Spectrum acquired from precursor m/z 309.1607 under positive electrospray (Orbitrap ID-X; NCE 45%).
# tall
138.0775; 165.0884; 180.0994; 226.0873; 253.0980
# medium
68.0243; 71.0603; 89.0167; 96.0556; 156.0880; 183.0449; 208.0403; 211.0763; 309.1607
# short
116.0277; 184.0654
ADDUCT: [M+H]+
CANDIDATE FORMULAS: C16H21FN2O3 (-0.6 ppm), C12H20N8S (+0.8 ppm), C11H22ClFN6O (+2.1 ppm), C18H25ClO2 (-2.9 ppm), C9H18F2N8O2 (+4.4 ppm); 13 CHNOPSFCl formulas within 5 ppm
FORMULA: C12H20N8S
FRAGMENTS: 253.0980 C8H13N8S+; 208.0403 C6H6N7S+; 138.0775 C5H8N5+; 116.0277 C3H6N3S+; 68.0243 C2H2N3+
NAME: N4-(BUTAN-2-YL)-N2,N2-DIMETHYL-6-[3-(METHYLSULFANYL)-1H-1,2,4-TRIAZOL-1-YL]-1,3,5-TRIAZINE-2,4-DIAMINE
SMILES: CCC(C)Nc1nc(N(C)C)nc(-n2cnc(SC)n2)n1
